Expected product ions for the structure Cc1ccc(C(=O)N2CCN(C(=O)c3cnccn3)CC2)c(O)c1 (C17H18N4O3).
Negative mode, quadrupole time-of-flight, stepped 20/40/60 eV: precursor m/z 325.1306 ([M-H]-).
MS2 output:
M 5-30%: m/z 79.0302, 149.0599
S above 30% of base peak: m/z 325.1310, 191.0937, 176.0718, 107.0509, 123.0200
CCS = 182.3
